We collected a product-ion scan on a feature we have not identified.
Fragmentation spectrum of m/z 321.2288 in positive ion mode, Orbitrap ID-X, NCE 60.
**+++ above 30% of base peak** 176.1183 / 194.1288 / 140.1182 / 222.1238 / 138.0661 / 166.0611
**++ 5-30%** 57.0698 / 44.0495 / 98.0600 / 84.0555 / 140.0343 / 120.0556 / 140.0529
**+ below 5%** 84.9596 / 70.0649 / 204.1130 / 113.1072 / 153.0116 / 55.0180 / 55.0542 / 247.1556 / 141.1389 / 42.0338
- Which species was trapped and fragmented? [M+H]+
- Best-fit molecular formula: C17H28N4O2
- Which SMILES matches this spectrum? CN1CC(C(=O)Nc2cc(C(C)(C)C)nn2C(C)(C)C)CC1=O
